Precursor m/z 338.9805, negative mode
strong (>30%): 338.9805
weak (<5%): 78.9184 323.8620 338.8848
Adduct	[M-H]-
Neutral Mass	339.9881
Formula	C13H13BrN2O2S
Smiles	Cc1cc(Br)c(S(=O)(=O)Nc2ccncc2)cc1C
Instrument	Orbitrap ID-X
Collision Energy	20% (normalized)
